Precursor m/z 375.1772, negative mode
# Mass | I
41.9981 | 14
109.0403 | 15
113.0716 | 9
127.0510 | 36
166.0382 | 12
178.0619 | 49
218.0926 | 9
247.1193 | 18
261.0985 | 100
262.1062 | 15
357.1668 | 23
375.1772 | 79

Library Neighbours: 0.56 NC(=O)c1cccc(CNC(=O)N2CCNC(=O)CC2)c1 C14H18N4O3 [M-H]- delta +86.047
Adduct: [M-H]-
Formula: C17H24N6O4
Smiles: n1cc(CC(NC(=O)C2CCC(=O)N2)C(=O)N2CCCC2C(N)=O)n(C)c1
Name: L-Prolinamide,5-oxo-L-prolyl-3-methyl-L-histidyl-
Instrument: Orbitrap ID-X
Collision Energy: stepped or merged NCE 20/30/60
